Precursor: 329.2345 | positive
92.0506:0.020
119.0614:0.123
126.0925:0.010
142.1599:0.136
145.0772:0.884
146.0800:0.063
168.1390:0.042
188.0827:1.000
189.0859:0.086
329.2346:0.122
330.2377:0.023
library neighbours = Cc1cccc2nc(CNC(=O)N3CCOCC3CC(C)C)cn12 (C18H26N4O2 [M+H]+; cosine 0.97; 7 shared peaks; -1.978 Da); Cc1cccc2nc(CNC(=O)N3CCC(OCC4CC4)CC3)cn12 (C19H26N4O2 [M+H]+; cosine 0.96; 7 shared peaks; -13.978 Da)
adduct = [M+H]+
neutral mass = 328.2263
candidate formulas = C19H28N4O (+2.8 ppm), C9H29FN10S (-2.8 ppm), C18H33ClN2O (-2.8 ppm), C9H26F2N10O (+4.0 ppm); 13 CHNOPSFCl formulas within 10 ppm
formula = C19H28N4O
fragments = 188.0827 C10H10N3O+; 145.0772 C9H9N2+; 142.1599 C9H20N+
smiles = Cc1ccc2nc(CNC(=O)N3CCCC3CC(C)(C)C)cn2c1
name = 2-(2,2-dimethylpropyl)-N-({6-methylimidazo[1,2-a]pyridin-2-yl}methyl)pyrrolidine-1-carboxamide
instrument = Bruker timsTOF Pro 2
collision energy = 20/40/60 eV combined
ccs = 187.5
